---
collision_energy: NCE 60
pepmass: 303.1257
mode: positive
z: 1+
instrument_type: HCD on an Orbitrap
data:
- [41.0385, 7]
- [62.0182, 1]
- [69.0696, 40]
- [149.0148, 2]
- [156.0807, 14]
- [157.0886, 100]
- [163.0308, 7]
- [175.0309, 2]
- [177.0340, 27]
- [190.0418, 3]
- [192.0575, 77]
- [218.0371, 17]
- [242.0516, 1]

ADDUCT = [M+H]+
FORMULA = C17H19ClN2O
FRAGMENTS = 218.0371 C12H9ClNO+; 192.0575 C11H11ClN+; 190.0418 C11H9ClN+; 157.0886 C11H11N+; 156.0807 C11H10N+; 69.0696 C5H9+; 41.0385 C3H5+
SMILES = Cc1[nH]c(-c2ccc(Cl)cc2)cc1C(=O)NC1CCCC1
